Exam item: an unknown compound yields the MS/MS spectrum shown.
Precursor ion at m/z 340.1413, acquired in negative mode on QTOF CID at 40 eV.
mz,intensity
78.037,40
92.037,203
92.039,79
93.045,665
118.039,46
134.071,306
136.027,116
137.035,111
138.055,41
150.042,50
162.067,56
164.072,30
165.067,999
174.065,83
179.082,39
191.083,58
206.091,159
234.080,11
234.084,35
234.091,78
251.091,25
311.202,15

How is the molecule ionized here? [M-H]-. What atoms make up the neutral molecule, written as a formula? C17H19N5O3. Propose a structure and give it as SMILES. CCOC(=O)c1ccc(N2CC(NC(=O)Nc3cccnc3)C2)nc1.
